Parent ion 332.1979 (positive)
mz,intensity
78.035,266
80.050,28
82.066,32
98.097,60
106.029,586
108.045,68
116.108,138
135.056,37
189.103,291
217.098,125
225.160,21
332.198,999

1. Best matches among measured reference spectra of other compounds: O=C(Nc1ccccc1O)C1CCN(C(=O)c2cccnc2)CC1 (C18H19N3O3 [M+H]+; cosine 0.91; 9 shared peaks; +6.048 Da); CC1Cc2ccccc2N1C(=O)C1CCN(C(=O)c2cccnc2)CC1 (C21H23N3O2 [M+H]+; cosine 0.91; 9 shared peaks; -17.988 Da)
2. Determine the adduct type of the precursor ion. [M+H]+
3. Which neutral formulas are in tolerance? C18H25N3O3 (+3.1 ppm), C18H25F4N (-5.1 ppm), C13H26ClN7O (+5.7 ppm), C18H28ClF2N (+8.4 ppm); 24 CHNOPSFCl formulas within 10 ppm
4. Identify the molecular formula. C18H25N3O3
5. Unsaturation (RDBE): 8
6. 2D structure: CC1CN(C(=O)C2CCN(C(=O)c3cccnc3)CC2)CC(C)O1
7. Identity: 2,6-dimethyl-4-[1-(pyridine-3-carbonyl)piperidine-4-carbonyl]morpholine
8. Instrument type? Bruker timsTOF Pro 2
9. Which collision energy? 20/40/60 eV combined
10. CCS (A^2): 185.7
